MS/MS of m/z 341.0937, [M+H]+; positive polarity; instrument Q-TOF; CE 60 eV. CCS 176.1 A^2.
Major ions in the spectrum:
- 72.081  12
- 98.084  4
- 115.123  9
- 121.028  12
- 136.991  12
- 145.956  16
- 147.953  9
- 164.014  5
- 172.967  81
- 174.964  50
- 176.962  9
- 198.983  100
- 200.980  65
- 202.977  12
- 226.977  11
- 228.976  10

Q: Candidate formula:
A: C15H18Cl2N4O
Q: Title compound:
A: 2-{6,8-dichloroimidazo[1,2-a]pyridin-2-yl}-1-(2,4-dimethylpiperazin-1-yl)ethan-1-one
Q: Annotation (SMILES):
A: CC1CN(C)CCN1C(=O)Cc1cn2cc(Cl)cc(Cl)c2n1
